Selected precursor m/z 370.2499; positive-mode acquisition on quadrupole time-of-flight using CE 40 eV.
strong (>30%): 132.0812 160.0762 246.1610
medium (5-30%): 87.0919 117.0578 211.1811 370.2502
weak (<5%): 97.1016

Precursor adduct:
[M+H]+
What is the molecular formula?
C22H31N3O2
Groups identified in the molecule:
amide; pyridine; piperazine
Proposed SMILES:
n1cccc2c1C(C(=O)N1CCN(C(=O)CC3CCCCC3)CC1)CCC2
